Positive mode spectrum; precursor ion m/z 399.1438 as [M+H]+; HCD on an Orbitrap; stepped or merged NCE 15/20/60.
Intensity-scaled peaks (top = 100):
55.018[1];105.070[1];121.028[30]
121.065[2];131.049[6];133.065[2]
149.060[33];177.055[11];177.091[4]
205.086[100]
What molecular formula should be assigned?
C22H22O7
Structure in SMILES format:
CCOc1ccc(C(=O)CCC(=O)OCC(=O)c2ccc3c(c2)OCCO3)cc1
